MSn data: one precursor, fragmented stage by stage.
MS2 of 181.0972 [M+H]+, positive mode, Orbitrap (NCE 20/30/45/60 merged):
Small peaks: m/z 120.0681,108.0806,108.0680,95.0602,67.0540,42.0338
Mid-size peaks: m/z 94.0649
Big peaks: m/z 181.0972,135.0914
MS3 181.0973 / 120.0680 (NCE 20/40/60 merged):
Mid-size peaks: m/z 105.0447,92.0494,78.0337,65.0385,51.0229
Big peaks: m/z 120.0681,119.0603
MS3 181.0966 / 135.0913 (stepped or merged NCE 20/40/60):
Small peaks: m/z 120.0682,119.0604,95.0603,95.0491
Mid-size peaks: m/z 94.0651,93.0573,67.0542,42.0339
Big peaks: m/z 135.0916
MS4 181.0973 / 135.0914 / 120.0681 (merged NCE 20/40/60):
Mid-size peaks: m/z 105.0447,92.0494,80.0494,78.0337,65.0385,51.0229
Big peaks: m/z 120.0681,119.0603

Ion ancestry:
C9H13N2O2+, minus C2H5O2 gives C7H8N2+
C9H13N2O2+, minus CH2O2 gives C8H11N2+, minus CH3 gives C7H8N2+
Predicted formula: C9H12N2O2
Resolved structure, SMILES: Cn1cc2c(n1)CCCC2C(=O)O
